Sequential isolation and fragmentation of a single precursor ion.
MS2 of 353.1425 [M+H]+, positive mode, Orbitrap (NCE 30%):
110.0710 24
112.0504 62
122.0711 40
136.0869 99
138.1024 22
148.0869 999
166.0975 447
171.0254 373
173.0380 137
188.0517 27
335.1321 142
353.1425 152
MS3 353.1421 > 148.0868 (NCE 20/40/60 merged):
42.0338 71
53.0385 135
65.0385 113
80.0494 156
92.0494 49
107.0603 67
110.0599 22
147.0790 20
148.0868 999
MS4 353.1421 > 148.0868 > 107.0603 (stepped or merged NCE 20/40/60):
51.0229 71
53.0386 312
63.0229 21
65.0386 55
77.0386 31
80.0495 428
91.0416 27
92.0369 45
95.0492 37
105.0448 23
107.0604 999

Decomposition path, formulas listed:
C16H19F2N4O3+ -(C8H9F2NO3)-> C8H10N3+ -(C2H3N)-> C6H7N2+
Formula: C16H18F2N4O3
Name: 2,6-difluoro-3-methoxy-N-{[(2R,5S)-5-(3-methyl-1H-1,2,4-triazol-5-yl)oxolan-2-yl]methyl}benzamide
Smiles: COc1ccc(F)c(C(=O)NCC2CCC(c3n[nH]c(C)n3)O2)c1F
